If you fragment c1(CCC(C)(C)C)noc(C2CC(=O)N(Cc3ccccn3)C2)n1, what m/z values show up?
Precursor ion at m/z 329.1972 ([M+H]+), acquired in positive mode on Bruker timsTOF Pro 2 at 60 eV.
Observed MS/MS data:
# MAJOR (over 30%)
92.050 [C6H6N+]
# MODERATE (5 to 30%)
93.057 [C6H7N+], 109.076 [C6H9N2+], 121.076 [C7H9N2+]
# MINOR (up to 5%)
65.039, 130.066 [C9H8N+], 131.061 [C8H7N2+], 147.092 [C9H11N2+]
CCS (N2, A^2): 181.6
